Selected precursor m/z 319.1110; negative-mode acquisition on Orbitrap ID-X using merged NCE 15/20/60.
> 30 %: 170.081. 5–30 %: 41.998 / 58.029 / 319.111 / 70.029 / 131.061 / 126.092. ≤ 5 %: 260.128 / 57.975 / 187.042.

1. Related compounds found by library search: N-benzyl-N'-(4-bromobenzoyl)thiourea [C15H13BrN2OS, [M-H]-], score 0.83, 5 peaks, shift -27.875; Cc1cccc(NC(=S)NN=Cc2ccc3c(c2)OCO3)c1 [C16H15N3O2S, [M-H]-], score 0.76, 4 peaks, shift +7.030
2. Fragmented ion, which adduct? [M-H]-
3. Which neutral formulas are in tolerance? C13H24ClF3OS (-1.8 ppm), C16H17FN2O4 (+3.3 ppm), C16H20N2O3S (-3.7 ppm), C12H16N8OS (+4.7 ppm); 28 CHNOPSFCl formulas within 5 ppm
4. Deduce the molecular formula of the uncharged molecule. C16H20N2O3S
5. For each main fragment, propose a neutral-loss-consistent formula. 170.081 C8H12NO3-, 126.092 C7H12NO-, 70.029 C3H4NO-, 58.029 C2H4NO-, 41.998 CNO-
6. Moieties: lactone; amide; aniline nitrogen; benzene ring
7. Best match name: N-[(5,5-dimethyl-2-oxotetrahydrofuran-3-yl)acetyl]-N'-(3-methylphenyl)thiourea
8. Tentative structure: Cc1cccc(NC(=S)NC(=O)CC2CC(C)(C)OC2=O)c1
